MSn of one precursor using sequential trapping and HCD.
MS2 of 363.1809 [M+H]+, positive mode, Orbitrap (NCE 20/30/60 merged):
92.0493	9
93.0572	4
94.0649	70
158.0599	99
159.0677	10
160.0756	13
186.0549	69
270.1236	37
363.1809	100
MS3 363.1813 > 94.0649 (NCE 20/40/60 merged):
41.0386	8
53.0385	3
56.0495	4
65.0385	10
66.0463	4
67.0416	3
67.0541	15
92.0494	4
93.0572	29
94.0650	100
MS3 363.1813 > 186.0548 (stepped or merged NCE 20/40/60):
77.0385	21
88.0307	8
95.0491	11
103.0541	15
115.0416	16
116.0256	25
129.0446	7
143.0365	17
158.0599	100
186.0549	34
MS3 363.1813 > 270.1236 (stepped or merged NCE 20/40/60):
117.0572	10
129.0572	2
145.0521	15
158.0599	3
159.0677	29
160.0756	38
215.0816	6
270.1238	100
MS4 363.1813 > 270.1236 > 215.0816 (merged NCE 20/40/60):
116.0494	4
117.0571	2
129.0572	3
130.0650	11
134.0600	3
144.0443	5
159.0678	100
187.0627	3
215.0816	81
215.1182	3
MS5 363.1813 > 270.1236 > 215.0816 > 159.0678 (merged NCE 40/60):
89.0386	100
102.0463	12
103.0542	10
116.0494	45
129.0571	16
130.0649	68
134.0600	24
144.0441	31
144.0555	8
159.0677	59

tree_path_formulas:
C21H23N4O2+ -(C15H15N3O2)-> C6H8N+
C21H23N4O2+ -(C10H15N3)-> C11H8NO2+
C21H23N4O2+ -(C6H7N)-> C15H16N3O2+ -(C3H5N)-> C12H11N2O2+ -(C2H2NO)-> C10H9NO+
Elemental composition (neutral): C21H22N4O2. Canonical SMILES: O(C)c1ccc2nccc(C(=O)N3CCN(Cc4cccnc4)CC3)c2c1.
